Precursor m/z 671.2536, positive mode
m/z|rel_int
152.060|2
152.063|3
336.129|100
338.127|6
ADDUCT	[2M+H]+
FORMULA	C15H18FN5OS
PRECURSOR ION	C30H37F2N10O2S2+
FRAGMENTS	336.129 C15H19FN5OS+
SMILES	O=C(CSCC1CCCC1)Nc1cc(-n2cnnn2)ccc1F
INSTRUMENT	Bruker timsTOF Pro 2
COLLISION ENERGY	20 eV
CCS	270.3
